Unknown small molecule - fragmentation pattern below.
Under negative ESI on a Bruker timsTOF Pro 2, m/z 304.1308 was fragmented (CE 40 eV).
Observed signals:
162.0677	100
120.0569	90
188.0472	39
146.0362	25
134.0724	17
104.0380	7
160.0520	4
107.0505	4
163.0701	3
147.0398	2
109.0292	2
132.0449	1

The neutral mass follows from [M-H]- as 304.1308 + 1.0073 = 305.1381 Da.
26 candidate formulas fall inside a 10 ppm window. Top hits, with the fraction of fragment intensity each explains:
C15H19N3O4 +1.7 ppm, 99%
C13H24NO5P -3.7 ppm, 99%
C14H24ClNO4 -4.3 ppm, 98%
Tied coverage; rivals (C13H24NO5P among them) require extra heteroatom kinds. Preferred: C15H19N3O4, +1.7 ppm, RDBE 8.
So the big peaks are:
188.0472 C9H6N3O2-, loss of C6H12O2
162.0677 C8H8N3O-, loss of C7H10O3
160.0520 C8H6N3O-, loss of C7H12O3
146.0362 C7H4N3O-, loss of C8H14O3
134.0724 C7H8N3-, loss of C8H10O4
120.0569 C6H6N3-, loss of C9H12O4
104.0380 C6H4N2-, loss of C9H14NO4
Putative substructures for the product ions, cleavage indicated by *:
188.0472 *C(=O)Nc1cc(-c2ccc(C)o2)n[nH]1
162.0677 *Nc1cc(-c2ccc(C)o2)n[nH]1
160.0520 *Nc1cc(-c2ccc(C)o2)n[nH]1
146.0362 *Nc1cc(-c2ccc(*)o2)n[nH]1
Everything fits COC(=O)CCCCC(=O)Nc1cc(-c2ccc(C)o2)n[nH]1, a C15H19N3O4 molecule.
